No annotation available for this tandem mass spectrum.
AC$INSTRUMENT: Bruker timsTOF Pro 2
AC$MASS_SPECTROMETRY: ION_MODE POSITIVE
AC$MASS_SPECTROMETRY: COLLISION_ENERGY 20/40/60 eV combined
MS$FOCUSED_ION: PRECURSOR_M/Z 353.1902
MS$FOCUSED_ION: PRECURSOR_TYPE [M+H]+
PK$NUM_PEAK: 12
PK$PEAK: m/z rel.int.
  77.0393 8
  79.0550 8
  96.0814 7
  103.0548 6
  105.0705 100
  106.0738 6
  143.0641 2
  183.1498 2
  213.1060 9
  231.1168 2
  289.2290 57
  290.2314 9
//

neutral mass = 352.1821
precursor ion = C18H29N2O3S+
fragments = 213.1060 C10H17N2OS+; 105.0705 C8H9+; 103.0548 C8H7+; 96.0814 C6H10N+; 79.0550 C6H7+; 77.0393 C6H5+
diagnostic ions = 77.0393 = phenyl
formula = C18H28N2O3S
rdbe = 6
groups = amide, sulfonamide, benzene ring, piperidine
smiles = Cc1cccc(CS(=O)(=O)N2CCCC(CNC(=O)C(C)C)C2)c1
